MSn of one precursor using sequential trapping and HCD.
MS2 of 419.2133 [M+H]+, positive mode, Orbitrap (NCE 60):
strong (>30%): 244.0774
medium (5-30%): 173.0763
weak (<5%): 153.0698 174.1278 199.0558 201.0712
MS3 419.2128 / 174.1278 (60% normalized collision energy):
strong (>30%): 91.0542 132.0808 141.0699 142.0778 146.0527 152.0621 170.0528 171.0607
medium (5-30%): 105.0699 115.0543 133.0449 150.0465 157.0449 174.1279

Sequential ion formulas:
C26H28FN2O2+, minus C14H12FNO2 gives C12H16N+
Q: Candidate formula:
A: C26H27FN2O2
Q: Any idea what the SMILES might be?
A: Cc1cc(C)cc(C2CCCN2Cc2ccc(Oc3ccc(C(N)=O)cc3F)cc2)c1
Q: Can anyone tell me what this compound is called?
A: Aticaprant
